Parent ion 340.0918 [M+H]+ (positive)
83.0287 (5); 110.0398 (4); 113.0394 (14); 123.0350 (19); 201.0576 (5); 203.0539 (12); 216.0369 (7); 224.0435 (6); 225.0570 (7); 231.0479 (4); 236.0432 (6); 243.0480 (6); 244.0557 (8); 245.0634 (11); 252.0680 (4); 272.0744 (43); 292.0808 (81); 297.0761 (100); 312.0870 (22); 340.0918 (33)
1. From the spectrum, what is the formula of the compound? C13H9F4N7
2. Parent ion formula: C13H10F4N7+
3. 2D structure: CNc1ncc(-c2nnnn2-c2ccc(F)cc2)c(C(F)(F)F)n1
4. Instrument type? Orbitrap ID-X
5. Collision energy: stepped or merged NCE 20/30/60
